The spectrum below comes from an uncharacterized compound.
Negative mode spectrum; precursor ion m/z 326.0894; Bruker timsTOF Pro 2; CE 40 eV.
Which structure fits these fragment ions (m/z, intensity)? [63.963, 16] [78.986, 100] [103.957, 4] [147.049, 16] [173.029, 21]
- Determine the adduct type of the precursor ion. [M-H]-
- Molecule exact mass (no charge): 327.0963
- Annotate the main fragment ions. 173.029 C7H9O3S-, 78.986 CH3O2S-, 63.963 O2S-
- Which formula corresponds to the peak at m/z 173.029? C7H9O3S-
- Formula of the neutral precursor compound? C15H21NO3S2
- Present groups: amide; thioether; benzene ring
- Structure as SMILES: CSCc1ccc(NC(=O)CS(=O)(=O)C2CCCC2)cc1
- Best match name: 2-(cyclopentanesulfonyl)-N-{4-[(methylsulfanyl)methyl]phenyl}acetamide
